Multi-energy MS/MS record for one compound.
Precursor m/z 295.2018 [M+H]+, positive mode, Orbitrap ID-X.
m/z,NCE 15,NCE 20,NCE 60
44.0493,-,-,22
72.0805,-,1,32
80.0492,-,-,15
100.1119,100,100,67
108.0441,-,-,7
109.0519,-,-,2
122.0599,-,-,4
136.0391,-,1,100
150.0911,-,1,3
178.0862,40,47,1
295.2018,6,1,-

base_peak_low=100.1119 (C6H14N+); base_peak_high=136.0391 (C7H6NO2+)
{"fragments": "178.0862 C10H12NO2+, 136.0391 C7H6NO2+, 100.1119 C6H14N+, 80.0492 C5H6N+, 72.0805 C4H10N+, 44.0493 C2H6N+", "formula": "C16H26N2O3", "class": "Benzene and substituted derivatives / Benzoic acids and derivatives", "smiles": "CCCOc1cc(N)ccc1C(=O)OCCN(CC)CC", "name": "Propoxycaine"}
